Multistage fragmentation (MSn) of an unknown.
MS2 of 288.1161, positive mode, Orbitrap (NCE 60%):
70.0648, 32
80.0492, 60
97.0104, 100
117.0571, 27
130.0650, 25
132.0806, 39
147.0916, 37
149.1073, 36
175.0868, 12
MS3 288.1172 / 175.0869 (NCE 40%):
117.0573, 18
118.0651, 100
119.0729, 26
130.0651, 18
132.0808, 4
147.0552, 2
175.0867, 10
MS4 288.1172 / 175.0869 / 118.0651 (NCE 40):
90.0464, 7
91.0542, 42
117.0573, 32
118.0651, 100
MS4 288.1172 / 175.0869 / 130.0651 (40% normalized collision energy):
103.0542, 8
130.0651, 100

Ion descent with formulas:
C15H18N3OS+, minus C5H7NS gives C10H11N2O+, minus C2H3NO gives C8H8N+
C15H18N3OS+, minus C5H7NS gives C10H11N2O+, minus CH3NO gives C9H8N+
In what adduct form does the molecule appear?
[M+H]+
Empirical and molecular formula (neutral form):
C15H17N3OS
Tentative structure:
O=C(NCc1ccsc1)N1CCCC1c1cccnc1
